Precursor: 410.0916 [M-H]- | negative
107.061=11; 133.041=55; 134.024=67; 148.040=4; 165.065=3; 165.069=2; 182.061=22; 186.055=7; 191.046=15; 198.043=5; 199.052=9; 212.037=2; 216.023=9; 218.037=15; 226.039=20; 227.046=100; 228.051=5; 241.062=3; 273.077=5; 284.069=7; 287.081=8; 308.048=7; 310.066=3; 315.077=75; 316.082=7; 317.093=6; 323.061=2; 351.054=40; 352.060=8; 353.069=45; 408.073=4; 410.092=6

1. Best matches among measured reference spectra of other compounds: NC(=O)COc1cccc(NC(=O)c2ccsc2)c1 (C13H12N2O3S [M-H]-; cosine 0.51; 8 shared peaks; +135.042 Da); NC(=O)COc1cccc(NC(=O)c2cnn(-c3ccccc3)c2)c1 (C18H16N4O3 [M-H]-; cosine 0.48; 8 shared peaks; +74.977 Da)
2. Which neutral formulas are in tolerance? C21H18ClN3O4 (+0.7 ppm), C15H23Cl2N3O6 (+6.0 ppm), C15H24ClFN3O3PS (+9.8 ppm); 203 CHNOPSFCl formulas within 10 ppm
3. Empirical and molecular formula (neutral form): C21H18ClN3O4
4. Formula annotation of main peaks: 353.069 C19H14ClN2O3-; 351.054 C19H12ClN2O3-; 315.077 C19H11N2O3-; 227.046 C12H7N2O3-; 191.046 C9H7N2O3-; 182.061 C12H8NO-; 134.024 C7H4NO2-; 133.041 C7H5N2O-
5. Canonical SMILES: NC(=O)COc1cccc(NC(=O)c2ccc(=O)n(Cc3ccccc3Cl)c2)c1
6. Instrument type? Bruker timsTOF Pro 2
7. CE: 40 eV
8. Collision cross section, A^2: 206.7
